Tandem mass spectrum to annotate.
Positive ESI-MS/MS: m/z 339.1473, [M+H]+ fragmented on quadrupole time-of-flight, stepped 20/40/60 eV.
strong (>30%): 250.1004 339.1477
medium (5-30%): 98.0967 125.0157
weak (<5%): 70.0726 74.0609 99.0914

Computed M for [M+H]+: 339.1473 - 1.0073 = 338.1400
51 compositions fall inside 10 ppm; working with C17H23ClN2O3 (+0.9 ppm; RDBE 7).
Peak-by-peak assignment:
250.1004 C14H17ClNO+, loss of C3H7NO2
125.0157 C7H6Cl+, loss of C10H18N2O3; chlorobenzyl
98.0967 C6H12N+, loss of C11H12ClNO3
Assigned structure CN(CC(=O)O)C1CCCN(C(=O)Cc2ccc(Cl)cc2)CC1; molecular formula C17H23ClN2O3.
